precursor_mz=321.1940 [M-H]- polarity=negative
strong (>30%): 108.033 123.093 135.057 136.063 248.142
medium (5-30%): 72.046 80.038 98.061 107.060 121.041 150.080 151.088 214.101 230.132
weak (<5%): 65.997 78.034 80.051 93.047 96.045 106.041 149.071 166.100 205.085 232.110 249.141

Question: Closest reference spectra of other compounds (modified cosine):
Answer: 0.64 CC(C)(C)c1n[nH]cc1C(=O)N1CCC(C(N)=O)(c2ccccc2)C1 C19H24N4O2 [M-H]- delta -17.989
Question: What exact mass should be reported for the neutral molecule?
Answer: 322.2005
Question: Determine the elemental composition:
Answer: C16H26N4O3
Question: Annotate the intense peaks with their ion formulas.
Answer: 248.142 C13H18N3O2-, 136.063 C7H8N2O-, 135.057 C7H7N2O-, 123.093 C7H11N2-, 108.033 C5H4N2O-
Question: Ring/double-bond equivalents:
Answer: 6
Question: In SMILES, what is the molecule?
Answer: CNC(=O)CC1(O)CCCN(C(=O)c2c[nH]nc2C(C)(C)C)C1
Question: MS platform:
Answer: Bruker timsTOF Pro 2
Question: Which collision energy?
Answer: 60 eV
Question: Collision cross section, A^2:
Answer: 172.0
